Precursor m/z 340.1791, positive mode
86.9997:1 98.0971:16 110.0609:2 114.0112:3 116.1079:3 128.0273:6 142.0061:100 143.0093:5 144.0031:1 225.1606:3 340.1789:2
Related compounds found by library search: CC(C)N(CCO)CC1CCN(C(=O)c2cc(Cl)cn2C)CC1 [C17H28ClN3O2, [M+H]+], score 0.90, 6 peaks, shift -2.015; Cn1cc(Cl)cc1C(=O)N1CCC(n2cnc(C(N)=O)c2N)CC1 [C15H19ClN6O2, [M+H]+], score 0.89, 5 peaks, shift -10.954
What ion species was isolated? [M+H]+
Formulas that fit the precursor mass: C17H26ClN3O2 (+1.4 ppm), C16H31Cl2NO2 (-4.0 ppm), C18H21N5O2 (+6.8 ppm), C14H30ClN3O2S (-8.6 ppm); 33 CHNOPSFCl formulas within 10 ppm
Which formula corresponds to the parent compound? C17H26ClN3O2
Precursor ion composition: C17H27ClN3O2+
Formula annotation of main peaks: 142.0061 C6H5ClNO+; 98.0971 C6H12N+
Title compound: 1-(4-chloro-1-methyl-1H-pyrrole-2-carbonyl)-4-[2-(pyrrolidin-1-yl)ethoxy]piperidine
In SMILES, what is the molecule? Cn1cc(Cl)cc1C(=O)N1CCC(OCCN2CCCC2)CC1
Instrument: Bruker timsTOF Pro 2
Collision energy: 40 eV
Collision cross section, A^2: 175.7
